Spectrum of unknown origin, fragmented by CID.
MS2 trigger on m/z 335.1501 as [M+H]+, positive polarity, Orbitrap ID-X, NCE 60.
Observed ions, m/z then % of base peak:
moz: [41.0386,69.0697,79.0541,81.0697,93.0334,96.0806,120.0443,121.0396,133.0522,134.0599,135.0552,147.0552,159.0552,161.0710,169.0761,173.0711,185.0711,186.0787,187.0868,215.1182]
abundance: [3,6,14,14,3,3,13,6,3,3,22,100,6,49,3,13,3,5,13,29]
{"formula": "C19H18N4O2", "smiles": "N#Cc1ccnc(OCC2CCN(c3nc4ccccc4o3)CC2)c1"}
